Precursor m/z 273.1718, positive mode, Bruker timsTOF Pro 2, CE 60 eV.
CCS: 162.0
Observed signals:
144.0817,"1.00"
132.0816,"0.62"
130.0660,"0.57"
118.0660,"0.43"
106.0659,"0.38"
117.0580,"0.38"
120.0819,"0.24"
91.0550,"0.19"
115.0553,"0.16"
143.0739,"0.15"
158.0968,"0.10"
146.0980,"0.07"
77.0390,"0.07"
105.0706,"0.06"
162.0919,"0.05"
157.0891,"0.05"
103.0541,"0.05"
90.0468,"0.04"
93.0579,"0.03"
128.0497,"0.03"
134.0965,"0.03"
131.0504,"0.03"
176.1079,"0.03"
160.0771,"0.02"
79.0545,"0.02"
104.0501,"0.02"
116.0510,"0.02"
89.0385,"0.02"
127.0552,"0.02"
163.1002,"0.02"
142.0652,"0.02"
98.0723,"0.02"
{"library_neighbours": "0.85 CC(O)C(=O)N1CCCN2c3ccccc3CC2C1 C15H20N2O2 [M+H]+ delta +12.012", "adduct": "[M+H]+", "candidate_formulas": "C15H20N4O (+3.0 ppm), C14H25ClN2O (-3.7 ppm), C8H17FN10 (+8.7 ppm); 11 CHNOPSFCl formulas within 10 ppm", "formula": "C15H20N4O", "rdbe": "8", "smiles": "CCc1nc(CN2CC(CO)Cc3ccccc32)n[nH]1"}
